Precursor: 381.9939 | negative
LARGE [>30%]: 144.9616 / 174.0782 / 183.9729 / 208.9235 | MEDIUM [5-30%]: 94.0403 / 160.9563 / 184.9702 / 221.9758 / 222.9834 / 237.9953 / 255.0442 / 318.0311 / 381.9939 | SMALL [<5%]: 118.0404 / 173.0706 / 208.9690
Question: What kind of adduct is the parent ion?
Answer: [M-H]-
Question: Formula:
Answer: C14H11Cl2N5O2S
Question: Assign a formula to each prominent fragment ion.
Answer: 208.9235 C6H3Cl2O2S-, 174.0782 C8H8N5-, 144.9616 C6H3Cl2-
Question: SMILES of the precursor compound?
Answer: Cc1cc(NS(=O)(=O)c2cc(Cl)cc(Cl)c2)n(-c2ncccn2)n1
Question: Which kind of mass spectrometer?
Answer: Bruker timsTOF Pro 2
Question: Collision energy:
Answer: 40 eV
Question: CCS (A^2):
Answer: 181.4
